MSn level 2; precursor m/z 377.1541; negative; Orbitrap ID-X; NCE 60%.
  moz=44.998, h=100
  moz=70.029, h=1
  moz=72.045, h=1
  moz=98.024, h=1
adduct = [M+HCOO]-
neutral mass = 332.1558
candidate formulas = C18H24N2O2S (+0.1 ppm), C18H21F5 (-1.3 ppm), C15H25FN2O3S (-3.3 ppm); 28 CHNOPSFCl formulas within 5 ppm
formula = C18H24N2O2S
groups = alcohol, urea, benzene ring, thiophene
smiles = CC(O)(CNC(=O)NCCCc1ccccc1)Cc1ccsc1
